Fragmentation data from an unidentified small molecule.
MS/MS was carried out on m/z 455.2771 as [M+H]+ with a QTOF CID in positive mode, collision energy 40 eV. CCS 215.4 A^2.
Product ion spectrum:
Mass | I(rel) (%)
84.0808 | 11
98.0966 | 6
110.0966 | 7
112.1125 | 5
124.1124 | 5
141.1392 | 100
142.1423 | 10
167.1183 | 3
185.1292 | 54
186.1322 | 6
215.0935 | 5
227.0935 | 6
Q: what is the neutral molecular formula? C24H34N6O3
Annotated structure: Cc1ccc2c(c1)c(=O)n(C)c1nnc(CN3CCCCC3C(C)NC(=O)OC(C)(C)C)n21
